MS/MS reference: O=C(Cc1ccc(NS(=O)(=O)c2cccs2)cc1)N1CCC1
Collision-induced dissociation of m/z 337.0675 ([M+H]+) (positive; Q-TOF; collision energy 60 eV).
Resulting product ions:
M/Z	intensity	Annotation
77.039	199	C6H5+
78.046	310	C6H6+
79.054	144	C6H7+
82.995	86	C4H3S+
84.044	217	C4H6NO+
91.055	109	C7H7+
98.990	245
104.050	237	C7H6N+
105.058	534	C7H7N+
106.065	999	C7H8N+
118.065	113	C8H8N+
132.045	187	C8H6NO+
133.076	123	C8H9N2+
146.957	349	C4H3O2S2+
161.071	128	C9H9N2O+
190.111	101	C11H14N2O+
